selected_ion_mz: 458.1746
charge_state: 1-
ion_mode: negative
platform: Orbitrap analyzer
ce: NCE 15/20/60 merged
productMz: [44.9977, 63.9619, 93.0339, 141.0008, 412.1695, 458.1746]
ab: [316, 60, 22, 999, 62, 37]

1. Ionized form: [M+HCOO]-
2. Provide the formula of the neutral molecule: C22H27N3O3S
3. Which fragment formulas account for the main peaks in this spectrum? 412.1695 C22H26N3O3S-, 63.9619 O2S-
4. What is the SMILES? O=C(Nc1ccc2c(c1)CCCN2S(=O)(=O)c1ccccc1)NC1CCCCC1
